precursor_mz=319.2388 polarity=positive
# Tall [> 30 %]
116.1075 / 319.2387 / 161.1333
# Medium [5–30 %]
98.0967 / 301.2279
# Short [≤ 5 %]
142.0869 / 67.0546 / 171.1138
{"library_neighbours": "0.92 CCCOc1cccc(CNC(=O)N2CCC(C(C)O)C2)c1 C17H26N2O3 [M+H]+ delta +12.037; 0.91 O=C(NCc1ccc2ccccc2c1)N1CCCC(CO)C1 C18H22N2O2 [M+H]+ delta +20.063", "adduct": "[M+H]+", "neutral_mass": "318.2307", "formula": "C19H30N2O2", "precursor_ion": "C19H31N2O2+", "fragments": "301.2279 C19H29N2O+; 161.1333 C12H17+; 142.0869 C7H12NO2+; 116.1075 C6H14NO+; 98.0967 C6H12N+", "rdbe": "6", "smiles": "CCC(C)(C)c1ccc(CNC(=O)N(C)CC2CC(O)C2)cc1", "name": "3-[(3-hydroxycyclobutyl)methyl]-3-methyl-1-{[4-(2-methylbutan-2-yl)phenyl]methyl}urea", "instrument": "Bruker timsTOF Pro 2", "collision_energy": "20 eV", "ccs": "186.7"}
